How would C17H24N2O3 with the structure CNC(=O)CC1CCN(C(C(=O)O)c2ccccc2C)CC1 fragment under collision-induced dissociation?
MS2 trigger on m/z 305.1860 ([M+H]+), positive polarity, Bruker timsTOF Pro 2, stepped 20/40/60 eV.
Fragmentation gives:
productMz = [93.0707, 103.0551, 121.0656, 126.0923, 149.0606, 157.1343, 259.1813, 305.1865]
height = [17, 16, 13, 20, 19, 18, 14, 100]
